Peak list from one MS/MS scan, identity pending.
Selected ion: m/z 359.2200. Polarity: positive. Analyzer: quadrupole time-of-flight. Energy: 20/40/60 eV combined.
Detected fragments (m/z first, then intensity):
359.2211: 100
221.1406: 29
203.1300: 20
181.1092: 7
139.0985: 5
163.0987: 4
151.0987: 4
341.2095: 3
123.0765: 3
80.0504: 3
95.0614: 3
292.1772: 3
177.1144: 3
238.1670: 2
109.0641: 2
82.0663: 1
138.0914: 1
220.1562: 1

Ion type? [M+H]+
Q: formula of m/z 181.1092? C8H13N4O+
Provide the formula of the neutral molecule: C18H26N6O2
Can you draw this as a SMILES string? CN(C)c1cc(N2CC(O)CC2CNC(=O)CCn2cccc2)ncn1
